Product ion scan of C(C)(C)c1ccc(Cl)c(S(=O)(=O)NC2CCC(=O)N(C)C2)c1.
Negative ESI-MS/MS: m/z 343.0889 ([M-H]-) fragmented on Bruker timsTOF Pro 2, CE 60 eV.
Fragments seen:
> 30 % at m/z 77.964 127.088 132.082.
5–30 % at m/z 63.962 78.972 110.049 116.051 117.058 125.072 157.008 168.058 172.031 180.013 196.043 232.018.
CCS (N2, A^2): 192.1
